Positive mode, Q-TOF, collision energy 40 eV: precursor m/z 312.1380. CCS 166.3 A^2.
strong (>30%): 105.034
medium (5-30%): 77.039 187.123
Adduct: [M+H]+
Formula: C14H21N3O3S
Fragments: 187.123 C12H15N2+, 105.034 C7H5O+, 77.039 C6H5+
Diagnostic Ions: 105.034 = benzoyl; 77.039 = phenyl
Smiles: CN(C)S(=O)(=O)NC1CCCN(C(=O)c2ccccc2)C1
